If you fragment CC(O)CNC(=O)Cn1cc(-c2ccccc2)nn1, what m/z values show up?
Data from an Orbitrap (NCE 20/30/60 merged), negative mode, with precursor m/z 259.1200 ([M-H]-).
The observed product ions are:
187.0869 999
173.0714 514
116.0500 379
130.0656 353
41.9981 209 CNO-
213.1027 160
118.0657 146
259.1194 132 C13H15N4O2-
